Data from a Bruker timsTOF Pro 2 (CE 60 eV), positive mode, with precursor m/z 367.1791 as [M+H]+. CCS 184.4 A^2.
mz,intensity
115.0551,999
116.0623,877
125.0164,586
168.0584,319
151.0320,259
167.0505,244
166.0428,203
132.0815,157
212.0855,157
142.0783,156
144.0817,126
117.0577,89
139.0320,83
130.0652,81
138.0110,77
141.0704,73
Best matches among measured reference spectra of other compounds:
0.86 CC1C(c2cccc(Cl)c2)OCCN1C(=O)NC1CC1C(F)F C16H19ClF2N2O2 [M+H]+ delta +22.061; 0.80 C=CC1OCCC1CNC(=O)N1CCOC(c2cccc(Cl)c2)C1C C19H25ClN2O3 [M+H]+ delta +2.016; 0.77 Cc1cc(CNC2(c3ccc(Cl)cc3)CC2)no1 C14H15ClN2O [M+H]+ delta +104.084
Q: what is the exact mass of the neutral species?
366.1710
Give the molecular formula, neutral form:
C19H27ClN2O3
Write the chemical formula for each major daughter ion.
125.0164 C7H6Cl+, 116.0623 C9H8+, 115.0551 C9H7+
Seeing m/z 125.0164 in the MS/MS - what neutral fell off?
C12H22N2O3
Count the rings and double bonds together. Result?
7
Report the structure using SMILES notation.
CC1C(c2cccc(Cl)c2)OCCN1C(=O)NCCC1CCCOC1
What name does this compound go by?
rac-(2R,3R)-2-(3-chlorophenyl)-3-methyl-N-[2-(oxan-3-yl)ethyl]morpholine-4-carboxamide
